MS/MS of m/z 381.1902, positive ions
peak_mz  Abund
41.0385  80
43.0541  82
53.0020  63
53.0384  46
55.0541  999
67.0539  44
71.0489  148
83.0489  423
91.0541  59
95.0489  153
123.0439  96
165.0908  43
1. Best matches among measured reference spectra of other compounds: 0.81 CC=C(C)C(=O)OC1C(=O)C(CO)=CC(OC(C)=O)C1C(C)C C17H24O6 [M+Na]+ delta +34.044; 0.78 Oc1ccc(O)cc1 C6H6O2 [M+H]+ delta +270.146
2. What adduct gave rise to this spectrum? [M+H]+
3. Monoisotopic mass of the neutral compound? 380.1835
4. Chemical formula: C20H28O7
5. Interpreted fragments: 95.0489 C6H7O+, 83.0489 C5H7O+, 55.0541 C4H7+
6. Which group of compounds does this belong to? Prenol lipids / Monoterpenoids
7. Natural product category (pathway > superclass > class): Terpenoids / Sesquiterpenoids
8. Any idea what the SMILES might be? CC=C(C)C(=O)OC1C=C(CO)C(=O)C(OC(=O)C(C)=CCO)C1C(C)C
9. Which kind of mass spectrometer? Orbitrap ID-X
10. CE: 60% (normalized)
